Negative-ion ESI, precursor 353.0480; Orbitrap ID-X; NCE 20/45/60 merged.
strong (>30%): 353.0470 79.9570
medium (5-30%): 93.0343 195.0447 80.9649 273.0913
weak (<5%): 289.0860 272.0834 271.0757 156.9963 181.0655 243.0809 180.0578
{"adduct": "[M-H]-", "formula": "C19H14O5S", "smiles": "O=C1C=CC(=C(c2ccc(O)cc2)c2ccccc2S(=O)(=O)O)C=C1"}
